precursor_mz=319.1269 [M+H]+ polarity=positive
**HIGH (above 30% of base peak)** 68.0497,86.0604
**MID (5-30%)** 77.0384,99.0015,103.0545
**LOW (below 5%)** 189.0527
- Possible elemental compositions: C9H23N2O8P (+1.3 ppm), C14H17F3N2O3 (+1.6 ppm), C12H22N4O2S2 (+3.8 ppm), C13H23N2O3PS (+9.2 ppm); 56 CHNOPSFCl formulas within 10 ppm
- Molecular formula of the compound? C14H17F3N2O3
- Label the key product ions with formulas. 189.0527 C9H8F3O+, 103.0545 C8H7+, 86.0604 C4H8NO+, 77.0384 C6H5+, 68.0497 C4H6N+
- Which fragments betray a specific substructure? 77.0384 = phenyl
- Top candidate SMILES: O=C(NCCc1ccc(OC(F)(F)F)cc1)C1CC(O)CN1
- Instrument: Bruker timsTOF Pro 2
- Collision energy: 60 eV
- Collision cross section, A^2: 164.7
